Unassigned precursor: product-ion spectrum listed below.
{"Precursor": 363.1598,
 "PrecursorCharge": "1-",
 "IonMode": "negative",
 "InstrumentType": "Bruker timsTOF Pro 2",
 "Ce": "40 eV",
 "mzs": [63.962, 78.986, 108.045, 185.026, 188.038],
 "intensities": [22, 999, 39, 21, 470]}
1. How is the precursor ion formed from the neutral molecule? [M+HCOO]-
2. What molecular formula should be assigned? C14H26N2O4S
3. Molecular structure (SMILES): CCCC1CN(C(=O)NCC2(CS(C)(=O)=O)CC2)CCO1
